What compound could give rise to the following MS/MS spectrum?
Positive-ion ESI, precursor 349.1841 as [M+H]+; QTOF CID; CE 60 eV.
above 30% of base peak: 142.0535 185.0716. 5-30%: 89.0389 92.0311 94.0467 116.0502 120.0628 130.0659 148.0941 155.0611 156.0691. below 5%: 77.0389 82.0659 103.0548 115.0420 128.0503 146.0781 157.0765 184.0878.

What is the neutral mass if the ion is [M+H]+? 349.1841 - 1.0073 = 348.1768 Da.
Accurate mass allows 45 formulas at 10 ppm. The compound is C18H22F2N4O (+1.9 ppm, 9 rings plus double bonds).
Going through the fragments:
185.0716 C11H9N2O+, loss of C7H14F2N2
156.0691 C7H9FN2O+, loss of C11H14FN2
148.0941 C7H12F2N+, loss of C11H11N3O
142.0535 C6H7FN2O+, loss of C12H16FN2
120.0628 C5H8F2N+, loss of C13H15N3O
94.0467 C3H6F2N+, loss of C15H17N3O
92.0311 C3H4F2N+, loss of C15H19N3O
Fragment-to-structure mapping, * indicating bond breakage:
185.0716 *C(=O)c1cc(C)n(-c2ccccc2)n1
148.0941 *C1CCN(CC(F)F)CC1
The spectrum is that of N-[1-(2,2-difluoroethyl)piperidin-4-yl]-5-methyl-1-phenyl-1H-pyrazole-3-carboxamide, C18H22F2N4O, SMILES Cc1cc(C(=O)NC2CCN(CC(F)F)CC2)nn1-c1ccccc1.
